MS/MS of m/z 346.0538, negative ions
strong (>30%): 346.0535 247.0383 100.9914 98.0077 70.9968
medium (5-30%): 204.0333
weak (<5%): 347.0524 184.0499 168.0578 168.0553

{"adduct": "[M-H]-", "neutral_mass": "347.0608", "candidate_formulas": "C10H17ClF2N3O4P (-0.7 ppm), C15H14ClN5OS (+0.9 ppm), C11H13F4NO7 (-5.0 ppm), C12H15Cl2F4N3 (+9.1 ppm); 103 CHNOPSFCl formulas within 10 ppm", "formula": "C15H14ClN5OS", "smiles": "Cc1ccc(CNC(=O)c2scnc2C)c(-n2cc(Cl)cn2)n1", "name": "N-{[2-(4-chloro-1H-pyrazol-1-yl)-6-methylpyridin-3-yl]methyl}-4-methyl-1,3-thiazole-5-carboxamide", "instrument": "Bruker timsTOF Pro 2", "collision_energy": "20/40/60 eV combined", "ccs": "182.1"}
